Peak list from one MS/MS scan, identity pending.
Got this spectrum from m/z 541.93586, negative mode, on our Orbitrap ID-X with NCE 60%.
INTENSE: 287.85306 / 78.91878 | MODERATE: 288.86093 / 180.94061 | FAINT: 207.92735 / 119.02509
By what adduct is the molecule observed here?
[M-H]-
Neutral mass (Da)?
542.9429
Looking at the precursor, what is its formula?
C22H14Br2N3O4-
Which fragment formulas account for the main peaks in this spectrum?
288.86093 C7H3Br2N2O-; 207.92735 C7HBrN2O-; 78.91878 Br-
Write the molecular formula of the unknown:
C22H15Br2N3O4
RDBE:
16
Q: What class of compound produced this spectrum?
Diphenylethers
Functional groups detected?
amide; phenol; benzene ring; aryl bromide
Assigned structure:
O=C(NCc1ccc(Oc2ccccc2)cc1)c1nc(-c2cc(Br)c(O)c(Br)c2)no1
